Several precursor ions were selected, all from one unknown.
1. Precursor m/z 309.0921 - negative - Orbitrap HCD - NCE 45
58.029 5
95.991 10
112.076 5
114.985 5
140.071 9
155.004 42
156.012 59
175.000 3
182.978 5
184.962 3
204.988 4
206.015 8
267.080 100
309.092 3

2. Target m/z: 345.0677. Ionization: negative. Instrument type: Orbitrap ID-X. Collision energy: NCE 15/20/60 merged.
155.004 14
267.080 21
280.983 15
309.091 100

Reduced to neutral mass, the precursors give 310.0994 from 309.0921 as [M-H]-; 310.0983 from 345.0677 as [M+Cl]-.
Which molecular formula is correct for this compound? C14H18N2O4S. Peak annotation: from the [M-H]- precursor, 267.080 C12H15N2O3S-; 156.012 C6H6NO2S-; 155.004 C6H5NO2S-; 140.071 C7H10NO2-; 95.991 C4H2NS-. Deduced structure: COC(=O)c1csc(NC(=O)C2(C)CCN(C(C)=O)C2)c1.
